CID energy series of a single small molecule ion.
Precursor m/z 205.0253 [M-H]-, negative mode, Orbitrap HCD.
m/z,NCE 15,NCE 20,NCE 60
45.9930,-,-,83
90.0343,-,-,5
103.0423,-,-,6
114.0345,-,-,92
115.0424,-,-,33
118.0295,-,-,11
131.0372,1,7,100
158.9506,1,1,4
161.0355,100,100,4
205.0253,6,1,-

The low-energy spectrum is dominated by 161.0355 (C8H5N2O2-), the high-energy spectrum by 131.0372 (C8H5NO-).
FRAGMENTS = 161.0355 C8H5N2O2-, 131.0372 C8H5NO-, 115.0424 C8H5N-, 114.0345 C8H4N-, 45.9930 NO2-
FORMULA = C9H6N2O4
CLASS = Indoles and derivatives / Indolecarboxylic acids and derivatives
SMILES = O=C(O)c1cc2cccc([N+](=O)[O-])c2[nH]1
NAME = 7-Nitroindole-2-carboxylic acid
